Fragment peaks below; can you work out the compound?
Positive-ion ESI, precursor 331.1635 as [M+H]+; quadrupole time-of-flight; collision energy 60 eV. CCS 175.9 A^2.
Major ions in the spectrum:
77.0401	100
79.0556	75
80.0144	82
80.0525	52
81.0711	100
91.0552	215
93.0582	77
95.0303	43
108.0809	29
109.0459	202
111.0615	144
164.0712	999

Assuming [M+H]+, what neutral mass results? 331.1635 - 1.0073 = 330.1562 Da.
formula_candidates=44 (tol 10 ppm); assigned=C16H21F3N2O2; error=+2.2 ppm; rdbe=6
Key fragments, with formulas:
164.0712 C9H10NO2+, loss of C7H12F3N
81.0711 C6H9+, loss of C10H13F3N2O2
Annotation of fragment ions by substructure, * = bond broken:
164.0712 *C(=O)c1noc2c1CCCCC2
81.0711 *C1CCCC(*)C1
This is N-[3-(trifluoromethyl)cyclohexyl]-4H,5H,6H,7H,8H-cyclohepta[d][1,2]oxazole-3-carboxamide (C16H21F3N2O2): O=C(NC1CCCC(C(F)(F)F)C1)c1noc2c1CCCCC2
